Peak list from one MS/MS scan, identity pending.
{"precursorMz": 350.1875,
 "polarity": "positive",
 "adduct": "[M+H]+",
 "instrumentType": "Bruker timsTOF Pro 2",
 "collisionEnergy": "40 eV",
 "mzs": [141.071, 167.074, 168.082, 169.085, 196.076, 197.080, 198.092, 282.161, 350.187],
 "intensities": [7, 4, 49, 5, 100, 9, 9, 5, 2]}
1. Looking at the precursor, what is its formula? C21H24N3O2+
2. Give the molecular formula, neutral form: C21H23N3O2
3. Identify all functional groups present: amide; benzene ring; pyridine; piperazine
4. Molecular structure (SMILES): Cc1nc(-c2ccccc2)ccc1C(=O)N1CCN(C(=O)C2CC2)CC1
